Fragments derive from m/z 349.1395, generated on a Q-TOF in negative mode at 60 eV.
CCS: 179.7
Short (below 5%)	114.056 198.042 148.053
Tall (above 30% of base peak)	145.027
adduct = [M+HCOO]-
formula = C14H19F3N2O2
groups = alcohol, urea, benzene ring, trifluoromethyl
smiles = CCC(CO)NC(=O)NC(C)c1ccc(C(F)(F)F)cc1
